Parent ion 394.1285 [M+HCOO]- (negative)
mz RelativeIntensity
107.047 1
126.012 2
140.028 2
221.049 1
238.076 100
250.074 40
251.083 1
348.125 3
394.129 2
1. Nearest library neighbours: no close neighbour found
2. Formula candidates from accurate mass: C16H20ClN5O2 (-0.7 ppm), C12H18F3N7S (+1.9 ppm), C14H24FN3O2S2 (+2.6 ppm), C9H16F5N7O2 (+5.0 ppm); 70 CHNOPSFCl formulas within 10 ppm
3. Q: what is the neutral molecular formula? C16H20ClN5O2
4. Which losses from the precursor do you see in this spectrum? CH2O2 (formic acid from the adduct) to 348.125
5. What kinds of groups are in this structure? aniline nitrogen, urea, benzene ring, pyrrolidine, aryl chloride
6. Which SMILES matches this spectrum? Cc1noc(CCNC(=O)NC2CCN(c3ccc(Cl)cc3)C2)n1
7. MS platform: Bruker timsTOF Pro 2
8. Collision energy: 20/40/60 eV combined
9. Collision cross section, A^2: 203.7
